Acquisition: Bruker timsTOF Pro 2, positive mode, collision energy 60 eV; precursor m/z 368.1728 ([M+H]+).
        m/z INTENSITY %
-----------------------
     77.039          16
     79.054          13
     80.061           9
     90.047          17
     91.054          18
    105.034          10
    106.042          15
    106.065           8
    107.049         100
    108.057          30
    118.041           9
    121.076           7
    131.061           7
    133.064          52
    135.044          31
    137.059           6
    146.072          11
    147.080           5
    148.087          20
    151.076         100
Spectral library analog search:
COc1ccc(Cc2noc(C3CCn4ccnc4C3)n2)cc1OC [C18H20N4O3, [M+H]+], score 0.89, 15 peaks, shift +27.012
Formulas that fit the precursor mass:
C10H23FN9O3P (+2.7 ppm), C19H21N5O3 (+3.0 ppm), C10H26N9O2PS (-3.4 ppm), C15H25F3N3O2P (+5.1 ppm), C16H25N5O3S (-6.2 ppm); 54 CHNOPSFCl formulas within 10 ppm
Best-fit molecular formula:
C19H21N5O3
Assign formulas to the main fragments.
151.076 C9H11O2+, 135.044 C8H7O2+, 133.064 C9H9O+, 107.049 C7H7O+, 91.054 C7H7+
Write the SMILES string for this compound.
COc1ccc(CCC(=O)Nc2cc(-n3cnnn3)ccc2C)cc1OC
